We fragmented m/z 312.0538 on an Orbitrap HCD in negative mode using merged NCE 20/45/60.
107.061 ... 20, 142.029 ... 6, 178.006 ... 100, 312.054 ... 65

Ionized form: [M-H]-
neutral_monoisotopic_mass: 313.0618
Which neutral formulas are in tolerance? C10H13F2NO8 (+0.5 ppm), C14H16FNO2S2 (+1.4 ppm), C16H12ClN3O2 (-2.3 ppm), C10H12F4N3O2P (+2.4 ppm); 30 CHNOPSFCl formulas within 5 ppm
Provide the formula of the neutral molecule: C16H12ClN3O2
Fragmentation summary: 178.006 C9H5ClNO-, 107.061 C6H7N2-
Structure, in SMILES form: [nH]1cc(C(=O)Nc2ncccc2C)c(=O)c2cccc(Cl)c12
Can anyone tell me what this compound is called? 8-chloro-4-hydroxy-N-(3-methylpyridin-2-yl)quinoline-3-carboxamide
